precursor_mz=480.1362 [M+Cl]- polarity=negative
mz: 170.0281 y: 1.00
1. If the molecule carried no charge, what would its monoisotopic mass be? 445.1671
2. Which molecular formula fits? C22H27N3O5S
3. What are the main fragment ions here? 170.0281 C7H8NO2S-
4. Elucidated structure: CCOC(=O)Nc1ccc(NC(=O)C2CCN(S(=O)(=O)c3ccc(C)cc3)CC2)cc1
5. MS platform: Orbitrap ID-X
6. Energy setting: stepped or merged NCE 15/20/60
